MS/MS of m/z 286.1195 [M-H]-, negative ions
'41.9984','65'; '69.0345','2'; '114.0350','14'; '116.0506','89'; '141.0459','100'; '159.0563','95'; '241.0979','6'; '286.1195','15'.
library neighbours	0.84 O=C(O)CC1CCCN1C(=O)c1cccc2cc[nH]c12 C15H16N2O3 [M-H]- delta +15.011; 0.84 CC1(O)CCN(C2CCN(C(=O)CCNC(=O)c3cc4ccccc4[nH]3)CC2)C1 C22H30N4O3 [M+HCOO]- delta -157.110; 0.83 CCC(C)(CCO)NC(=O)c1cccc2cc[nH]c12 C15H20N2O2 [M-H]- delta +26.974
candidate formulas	C15H17N3O3 (-0.7 ppm), C12H21ClF3NO (+1.4 ppm), C7H19ClFN7O2 (-1.7 ppm), C9H18N7O2P (+2.8 ppm), C10H17F4N3O2 (+3.8 ppm); 14 CHNOPSFCl formulas within 5 ppm
formula	C15H17N3O3
rdbe	9
groups	amide; alcohol; benzene ring; indole; piperidine
smiles	NC(=O)C1(O)CCN(C(=O)c2cccc3cc[nH]c23)CC1
instrument	Orbitrap ID-X, MSn scans merged into one pseudo-MS2
collision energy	stepped or merged NCE 20/30/40/60
